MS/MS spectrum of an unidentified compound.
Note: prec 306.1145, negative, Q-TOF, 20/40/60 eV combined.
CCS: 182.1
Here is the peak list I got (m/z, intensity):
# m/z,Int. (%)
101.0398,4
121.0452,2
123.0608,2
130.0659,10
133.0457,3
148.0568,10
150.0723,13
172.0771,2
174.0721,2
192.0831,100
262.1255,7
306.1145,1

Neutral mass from [M-H]-: 306.1145 + 1.0073 = 307.1218 Da.
A 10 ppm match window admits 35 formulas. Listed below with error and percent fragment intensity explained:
C16H18FNO4 -0.7 ppm, 100%
C7H20F2N5O4P -1.0 ppm, 100%
C10H19FN5O3P +2.7 ppm, 100%
C9H18FN7O2S -2.9 ppm, 100%
C9H15F2N7O3 +4.3 ppm, 100%
Coverage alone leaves C16H18FNO4 and C9H15F2N7O3 tied. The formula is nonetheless C16H18FNO4 (-0.7 ppm, RDBE 8).
Key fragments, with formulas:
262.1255 C15H17FNO2-, loss of carbon dioxide (CO2)
192.0831 C11H11FNO-, loss of C5H6O3
150.0723 C9H9FN-, loss of C7H8O4
148.0568 C9H7FN-, loss of C7H10O4
130.0659 C9H8N-, loss of C7H9FO4
Which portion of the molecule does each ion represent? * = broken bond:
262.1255 *c1cc2c(cc1F)CCN(C(=O)CC1(O)CCC1)C2
192.0831 *CC(=O)N1CCc2cc(F)c(*)cc2C1
150.0723 *c1cc2c(cc1F)CCN(*)C2
148.0568 *c1cc2c(cc1F)CCN(*)C2
Formula C16H18FNO4 - structure c1c2c(cc(F)c1C(=O)O)CCN(C(=O)CC1(O)CCC1)C2.
